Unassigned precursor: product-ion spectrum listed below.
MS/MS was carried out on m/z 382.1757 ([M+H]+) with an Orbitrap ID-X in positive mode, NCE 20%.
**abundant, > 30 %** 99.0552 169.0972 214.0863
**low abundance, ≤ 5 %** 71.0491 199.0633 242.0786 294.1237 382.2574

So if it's [M+H]+, the molecule itself is 382.1757 - 1.0073 = 381.1684 Da.
The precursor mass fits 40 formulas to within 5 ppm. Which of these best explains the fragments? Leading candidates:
C11H21F2N9O4 -0.1 ppm, 99%
C16H24ClN7O2 +1.1 ppm, 99%
C21H23N3O4 -1.1 ppm, 99%
C15H24N7O3P +1.6 ppm, 99%
C14H20FN9O3 +2.9 ppm, 99%
Result: C21H23N3O4 (-1.1 ppm, RDBE 12). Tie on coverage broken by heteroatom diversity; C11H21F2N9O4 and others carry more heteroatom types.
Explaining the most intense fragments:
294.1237 C17H16N3O2+, loss of C4H8O2
214.0863 C13H12NO2+, loss of C8H12N2O2
169.0972 C8H13N2O2+, loss of C13H11NO2
99.0552 C4H7N2O+, loss of C17H17NO3
These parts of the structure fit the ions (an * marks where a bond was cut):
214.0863 *Nc1cc2oc3ccccc3c2cc1OC
169.0972 *C(=O)CC(C)=NNC(=O)C(C)C
Solution: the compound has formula C21H23N3O4 and SMILES COc1cc2c(cc1NC(=O)CC(C)=NNC(=O)C(C)C)oc1ccccc12.
